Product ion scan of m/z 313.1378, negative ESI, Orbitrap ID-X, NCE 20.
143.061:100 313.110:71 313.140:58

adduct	[M-H]-
candidate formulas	C17H24ClFO2 (+0.6 ppm), C18H22N2OS (-0.7 ppm), C12H25Cl2FN4 (+3.3 ppm); 18 CHNOPSFCl formulas within 5 ppm
formula	C18H22N2OS
smiles	c12sc(NC(=O)C3CC4CCC3C4)c(C#N)c1CCC(C)C2
